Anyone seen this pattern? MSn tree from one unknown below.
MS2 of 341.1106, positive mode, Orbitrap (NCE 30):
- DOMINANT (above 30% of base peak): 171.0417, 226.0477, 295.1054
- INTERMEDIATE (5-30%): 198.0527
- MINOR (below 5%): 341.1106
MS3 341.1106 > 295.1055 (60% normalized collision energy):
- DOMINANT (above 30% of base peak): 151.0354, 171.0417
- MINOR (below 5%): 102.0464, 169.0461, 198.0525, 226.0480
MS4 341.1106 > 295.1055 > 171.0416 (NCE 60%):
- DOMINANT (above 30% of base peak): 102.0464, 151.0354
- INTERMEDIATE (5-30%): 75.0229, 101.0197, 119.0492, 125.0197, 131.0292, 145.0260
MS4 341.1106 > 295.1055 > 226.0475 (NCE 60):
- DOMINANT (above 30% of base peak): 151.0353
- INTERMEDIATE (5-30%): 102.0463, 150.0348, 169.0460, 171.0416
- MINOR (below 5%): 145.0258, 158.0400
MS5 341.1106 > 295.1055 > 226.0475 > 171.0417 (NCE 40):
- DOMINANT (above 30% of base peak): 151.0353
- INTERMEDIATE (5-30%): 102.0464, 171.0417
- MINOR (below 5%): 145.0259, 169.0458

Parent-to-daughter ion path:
C16H16F3N2O3+ -(CH2O2)-> C15H14F3N2O+ -(C4H7N)-> C11H7F3NO+ -(C2HNO)-> C9H6F3+
{"adduct": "[M+H]+", "formula": "C16H15F3N2O3", "smiles": "O=C(O)C1CCCN1Cc1coc(-c2ccccc2C(F)(F)F)n1"}
